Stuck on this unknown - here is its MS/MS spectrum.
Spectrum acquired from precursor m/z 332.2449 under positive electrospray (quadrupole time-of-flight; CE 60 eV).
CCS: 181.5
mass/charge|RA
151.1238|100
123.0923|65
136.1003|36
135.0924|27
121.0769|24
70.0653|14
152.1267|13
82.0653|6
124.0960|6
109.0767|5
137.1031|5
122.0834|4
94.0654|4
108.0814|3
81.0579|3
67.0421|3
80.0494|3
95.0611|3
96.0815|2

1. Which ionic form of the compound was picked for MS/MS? [M+H]+
2. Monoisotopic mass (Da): 331.2372
3. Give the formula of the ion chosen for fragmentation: C18H30N5O+
4. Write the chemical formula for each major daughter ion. 151.1238 C9H15N2+; 136.1003 C8H12N2+; 135.0924 C8H11N2+; 123.0923 C7H11N2+; 121.0769 C7H9N2+
5. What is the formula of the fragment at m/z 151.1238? C9H15N2+
6. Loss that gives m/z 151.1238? C9H15N3O
7. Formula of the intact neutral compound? C18H29N5O
8. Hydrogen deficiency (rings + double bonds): 7
9. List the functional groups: secondary amine; imidazole; pyrazole
10. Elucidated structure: CCc1nn(C)c(CC)c1CNC1CCCOC1c1nccn1C
